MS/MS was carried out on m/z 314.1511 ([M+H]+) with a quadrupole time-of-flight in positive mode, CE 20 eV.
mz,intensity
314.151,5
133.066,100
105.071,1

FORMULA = C17H19N3O3
SMILES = CCc1ccc(C(=O)N2CCN(C(=O)c3ccon3)CC2)cc1
NAME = 1-(4-ethylbenzoyl)-4-(1,2-oxazole-3-carbonyl)piperazine
